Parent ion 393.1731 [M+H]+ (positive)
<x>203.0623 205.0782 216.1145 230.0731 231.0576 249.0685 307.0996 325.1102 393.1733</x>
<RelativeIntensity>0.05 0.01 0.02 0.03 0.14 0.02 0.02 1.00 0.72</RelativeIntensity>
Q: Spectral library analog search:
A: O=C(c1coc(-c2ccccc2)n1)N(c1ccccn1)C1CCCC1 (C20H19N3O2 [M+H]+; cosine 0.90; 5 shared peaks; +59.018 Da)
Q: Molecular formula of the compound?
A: C22H21FN4O2
Q: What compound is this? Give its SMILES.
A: Cc1cc(=O)c(C(=O)N(c2ccccn2)C2CCCC2)nn1-c1ccccc1F
Q: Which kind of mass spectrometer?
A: Bruker timsTOF Pro 2
Q: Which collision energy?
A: 20 eV
Q: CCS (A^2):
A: 185.6
